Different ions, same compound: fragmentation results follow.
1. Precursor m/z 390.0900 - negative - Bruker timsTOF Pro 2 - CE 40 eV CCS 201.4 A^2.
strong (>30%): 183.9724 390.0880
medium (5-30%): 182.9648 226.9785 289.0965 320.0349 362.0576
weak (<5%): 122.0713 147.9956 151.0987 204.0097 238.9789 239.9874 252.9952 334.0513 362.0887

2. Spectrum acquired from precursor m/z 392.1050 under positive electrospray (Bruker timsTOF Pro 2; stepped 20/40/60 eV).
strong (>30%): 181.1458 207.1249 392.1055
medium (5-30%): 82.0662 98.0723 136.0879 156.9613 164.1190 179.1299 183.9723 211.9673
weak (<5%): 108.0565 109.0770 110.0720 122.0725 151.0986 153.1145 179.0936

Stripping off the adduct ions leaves 391.0973 from 390.0900 as [M-H]-, 391.0977 from 392.1050 as [M+H]+.
Which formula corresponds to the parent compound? C18H19Cl2N5O. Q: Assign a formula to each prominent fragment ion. from the [M-H]- precursor, 362.0576 C16H14Cl2N5O-, 289.0965 C16H11N5O-, 226.9785 C9H5Cl2N2O-, 183.9724 C8H4Cl2N-, 182.9648 C8H3Cl2N-. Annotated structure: CCn1cnnc1C1CCN(C(=O)c2cc3c(Cl)c(Cl)ccc3[nH]2)CC1.
